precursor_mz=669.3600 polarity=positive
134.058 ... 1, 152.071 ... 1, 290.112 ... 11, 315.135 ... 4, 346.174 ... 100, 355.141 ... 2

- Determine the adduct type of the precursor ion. [2M+Na]+
- Neutral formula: C16H25N3O4
- Can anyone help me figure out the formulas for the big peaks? 346.174 C16H25N3NaO4+, 290.112 C12H17N3NaO4+
- Moieties: carboxylic acid, amide, pyrrolidine
- Canonical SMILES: CC(C)(C)c1noc(CCCC(=O)N2CCCC2CC(=O)O)n1
- Name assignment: 2-{1-[4-(3-tert-butyl-1,2,4-oxadiazol-5-yl)butanoyl]pyrrolidin-2-yl}acetic acid
- Instrument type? Bruker timsTOF Pro 2
- CE: 20/40/60 eV combined
- CCS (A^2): 244.4
